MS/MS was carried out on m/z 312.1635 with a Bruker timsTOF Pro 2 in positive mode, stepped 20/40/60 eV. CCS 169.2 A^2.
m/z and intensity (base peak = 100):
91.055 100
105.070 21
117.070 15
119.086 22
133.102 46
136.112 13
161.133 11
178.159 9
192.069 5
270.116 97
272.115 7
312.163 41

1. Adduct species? [M+H]+
2. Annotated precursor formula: C16H26NO3S+
3. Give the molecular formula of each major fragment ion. 270.116 C13H20NO3S+, 133.102 C10H13+, 119.086 C9H11+, 105.070 C8H9+, 91.055 C7H7+
4. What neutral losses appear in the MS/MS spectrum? C3H6 (propene) to 270.116
5. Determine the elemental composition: C16H25NO3S
6. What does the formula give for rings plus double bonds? 5
7. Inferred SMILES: O=S(=O)(CC)CC(=O)NCCCc1ccc(C(C)C)cc1
